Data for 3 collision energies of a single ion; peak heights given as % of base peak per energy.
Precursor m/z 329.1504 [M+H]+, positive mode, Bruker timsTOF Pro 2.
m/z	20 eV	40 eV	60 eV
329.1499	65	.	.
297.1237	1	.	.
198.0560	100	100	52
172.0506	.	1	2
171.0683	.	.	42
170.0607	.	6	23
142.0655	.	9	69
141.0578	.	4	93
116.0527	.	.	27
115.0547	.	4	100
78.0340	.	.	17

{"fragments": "198.0560 C12H8NO2+; 171.0683 C11H9NO+; 170.0607 C11H8NO+; 142.0655 C10H8N+; 141.0578 C10H7N+; 78.0340 C5H4N+", "formula": "C18H20N2O4", "name": "2-(methoxymethyl)-4-[4-(pyridin-3-yloxy)benzoyl]morpholine", "smiles": "COCC1CN(C(=O)c2ccc(Oc3cccnc3)cc2)CCO1"}
